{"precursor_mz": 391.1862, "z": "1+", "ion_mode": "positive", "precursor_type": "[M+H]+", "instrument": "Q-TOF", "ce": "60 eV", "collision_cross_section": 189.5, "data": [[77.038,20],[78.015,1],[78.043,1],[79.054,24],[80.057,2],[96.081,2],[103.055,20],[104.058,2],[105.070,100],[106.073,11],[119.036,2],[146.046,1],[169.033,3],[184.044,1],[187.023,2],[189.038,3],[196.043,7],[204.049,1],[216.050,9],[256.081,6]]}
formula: C19H21F3N6
groups: tertiary amine, aniline nitrogen, benzene ring, pyrrolidine, imidazole, pyrimidine, trifluoromethyl
smiles: FC(F)(F)c1nc(NCC2CCN(CCc3ccccc3)C2)c2nc[nH]c2n1
